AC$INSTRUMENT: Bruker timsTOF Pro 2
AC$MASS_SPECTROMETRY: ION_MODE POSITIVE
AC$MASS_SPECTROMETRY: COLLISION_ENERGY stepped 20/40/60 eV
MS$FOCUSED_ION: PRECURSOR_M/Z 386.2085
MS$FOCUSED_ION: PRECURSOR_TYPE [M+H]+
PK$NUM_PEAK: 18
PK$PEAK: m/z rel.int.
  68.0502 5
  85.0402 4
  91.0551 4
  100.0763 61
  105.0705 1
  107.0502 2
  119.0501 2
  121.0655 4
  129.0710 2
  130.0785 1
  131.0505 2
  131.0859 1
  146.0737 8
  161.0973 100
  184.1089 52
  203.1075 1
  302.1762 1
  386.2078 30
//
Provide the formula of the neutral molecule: C21H27N3O4
Give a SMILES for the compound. COc1ccc2c(c1)CCCC2CC(=O)N1CC(OC)CC1c1nnc(C)o1
